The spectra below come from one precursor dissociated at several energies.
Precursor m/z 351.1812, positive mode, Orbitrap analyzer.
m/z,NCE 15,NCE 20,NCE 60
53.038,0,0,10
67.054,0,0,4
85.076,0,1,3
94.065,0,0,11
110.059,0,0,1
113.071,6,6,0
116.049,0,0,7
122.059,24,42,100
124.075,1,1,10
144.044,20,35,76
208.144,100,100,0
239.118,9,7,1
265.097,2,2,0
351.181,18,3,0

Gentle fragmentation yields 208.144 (C11H18N3O+) as the main ion, while stronger fragmentation makes 122.059 (C7H8NO+) the main ion.
Question: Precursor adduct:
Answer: [M+H]+
Question: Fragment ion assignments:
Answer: 208.144 C11H18N3O+, 144.044 C9H6NO+, 122.059 C7H8NO+, 94.065 C6H8N+, 53.038 C4H5+
Question: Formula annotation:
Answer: C20H22N4O2
Question: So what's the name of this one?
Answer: 3-{4-[(6-METHOXYPYRIDIN-3-YL)METHYL]PIPERAZINE-1-CARBONYL}-1H-INDOLE
Question: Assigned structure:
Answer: COc1ccc(CN2CCN(C(=O)c3c[nH]c4ccccc34)CC2)cn1
